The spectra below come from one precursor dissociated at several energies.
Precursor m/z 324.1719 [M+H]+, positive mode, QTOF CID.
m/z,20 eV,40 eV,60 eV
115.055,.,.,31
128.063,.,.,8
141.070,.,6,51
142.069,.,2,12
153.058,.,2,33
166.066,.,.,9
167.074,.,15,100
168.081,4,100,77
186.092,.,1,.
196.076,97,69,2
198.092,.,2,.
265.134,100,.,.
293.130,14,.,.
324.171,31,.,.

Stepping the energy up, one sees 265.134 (C17H17N2O+) lose its lead to 167.074 (C12H9N+).
formula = C19H21N3O2
smiles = CNC(=O)C1CCCN1C(=O)c1cncc(-c2ccc(C)cc2)c1
